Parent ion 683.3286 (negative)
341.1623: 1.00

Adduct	[2M-H]-
Formula	C18H22N4O3
Fragments	341.1623 C18H21N4O3-
Rdbe	10
Instrument	Bruker timsTOF Pro 2
Collision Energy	20 eV
Ccs	267.9
